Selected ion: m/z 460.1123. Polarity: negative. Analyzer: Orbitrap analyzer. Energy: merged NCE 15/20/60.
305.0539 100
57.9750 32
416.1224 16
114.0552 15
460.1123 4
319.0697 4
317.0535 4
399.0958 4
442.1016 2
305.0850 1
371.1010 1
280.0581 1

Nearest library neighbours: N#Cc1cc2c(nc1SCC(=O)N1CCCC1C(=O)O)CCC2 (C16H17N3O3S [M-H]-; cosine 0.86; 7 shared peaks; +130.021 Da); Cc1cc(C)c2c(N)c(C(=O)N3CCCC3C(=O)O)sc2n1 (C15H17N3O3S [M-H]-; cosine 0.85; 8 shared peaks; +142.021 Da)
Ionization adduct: [M-H]-
Provide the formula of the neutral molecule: C25H20FN3O3S
MS2 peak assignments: 416.1224 C24H19FN3OS-; 305.0539 C18H10FN2S-; 57.9750 CNS-
Double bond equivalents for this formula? 17
Which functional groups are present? carboxylic acid; amide; nitrile; thioether; benzene ring; pyridine; pyrrolidine
Please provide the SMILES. N#Cc1c(-c2ccc(F)cc2)cc(-c2ccccc2)nc1SCC(=O)N1CCCC1C(=O)O
